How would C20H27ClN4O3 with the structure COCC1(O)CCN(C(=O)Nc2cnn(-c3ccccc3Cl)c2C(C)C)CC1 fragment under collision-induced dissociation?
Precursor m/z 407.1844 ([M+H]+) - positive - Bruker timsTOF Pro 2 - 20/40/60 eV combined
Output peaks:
**LARGE (30-100%)** 262.075 [C13H13ClN3O+], 407.186 [C20H28ClN4O3+]
**MEDIUM (5-30%)** 96.082 [C6H10N+], 146.119 [C7H16NO2+], 169.077, 220.029 [C10H7ClN3O+]
**SMALL (0-5%)** 128.108 [C7H14NO+], 185.061
Ion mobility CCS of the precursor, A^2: 203.7
